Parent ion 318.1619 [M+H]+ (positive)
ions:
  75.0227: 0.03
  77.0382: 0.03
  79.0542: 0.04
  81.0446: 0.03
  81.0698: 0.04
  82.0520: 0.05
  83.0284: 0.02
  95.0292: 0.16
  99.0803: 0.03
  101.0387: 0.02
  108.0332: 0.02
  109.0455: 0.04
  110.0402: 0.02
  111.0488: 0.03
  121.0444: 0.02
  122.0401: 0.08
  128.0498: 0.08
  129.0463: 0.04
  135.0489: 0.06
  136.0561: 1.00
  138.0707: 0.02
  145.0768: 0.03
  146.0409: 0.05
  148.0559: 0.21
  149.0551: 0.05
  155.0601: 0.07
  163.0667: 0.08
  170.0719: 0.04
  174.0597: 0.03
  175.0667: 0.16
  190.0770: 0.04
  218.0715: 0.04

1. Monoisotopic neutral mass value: 317.1540
2. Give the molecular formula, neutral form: C17H20FN3O2
3. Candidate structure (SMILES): Cc1c(NC(=O)C2CCCOC2C)cnn1-c1ccccc1F
4. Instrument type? Bruker timsTOF Pro 2
5. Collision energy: 60 eV
6. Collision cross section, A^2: 176.4
